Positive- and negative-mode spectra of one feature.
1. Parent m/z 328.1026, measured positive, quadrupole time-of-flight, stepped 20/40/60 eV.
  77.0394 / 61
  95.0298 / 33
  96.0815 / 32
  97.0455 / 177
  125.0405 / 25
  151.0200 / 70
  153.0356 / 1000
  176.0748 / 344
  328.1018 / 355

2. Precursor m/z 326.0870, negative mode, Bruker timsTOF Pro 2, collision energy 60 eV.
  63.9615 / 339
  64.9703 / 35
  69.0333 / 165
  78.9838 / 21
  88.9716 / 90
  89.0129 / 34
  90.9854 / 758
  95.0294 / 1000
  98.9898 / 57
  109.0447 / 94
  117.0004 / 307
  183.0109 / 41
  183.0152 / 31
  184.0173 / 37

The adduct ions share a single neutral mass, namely 327.0953 from 328.1026 as [M+H]+; 327.0943 from 326.0870 as [M-H]-.
Molecular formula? C15H18FNO4S
Identify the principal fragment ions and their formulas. from the [M+H]+ precursor, 176.0748 C7H14NO2S+, 153.0356 C8H6FO2+, 151.0200 C8H4FO2+, 97.0455 C6H6F+, 95.0298 C6H4F+
Give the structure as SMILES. c1cc(F)cc(C(=O)O)c1CN(CC=C)C1CCS(=O)(=O)C1
